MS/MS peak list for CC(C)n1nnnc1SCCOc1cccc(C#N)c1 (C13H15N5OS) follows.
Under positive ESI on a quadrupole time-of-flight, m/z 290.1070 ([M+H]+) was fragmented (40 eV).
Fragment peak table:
mz	Height	annotation
86.007	21
91.055	31	C7H7+
102.034	26	C7H4N+
116.050	23	C8H6N+
118.066	69	C8H8N+
122.007	24
129.024	100	C3H5N4S+
146.061	66	C9H8NO+
CCS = 170.8
